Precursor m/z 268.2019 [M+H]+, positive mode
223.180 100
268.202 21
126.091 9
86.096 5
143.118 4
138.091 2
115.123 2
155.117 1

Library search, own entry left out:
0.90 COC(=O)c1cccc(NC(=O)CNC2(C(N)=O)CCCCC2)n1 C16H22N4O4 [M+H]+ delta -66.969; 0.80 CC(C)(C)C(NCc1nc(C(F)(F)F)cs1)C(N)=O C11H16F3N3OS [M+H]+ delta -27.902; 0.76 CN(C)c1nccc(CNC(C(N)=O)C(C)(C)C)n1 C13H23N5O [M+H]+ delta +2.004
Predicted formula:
C14H25N3O2
Main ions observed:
223.180 C13H23N2O+, 143.118 C7H15N2O+, 126.091 C7H12NO+, 86.096 C5H12N+
Write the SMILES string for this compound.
C(C)(NCc1nc(C(C)(C)C)co1)(C(N)=O)C(C)C
Which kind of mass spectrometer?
Orbitrap ID-X
Energy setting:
20% (normalized)
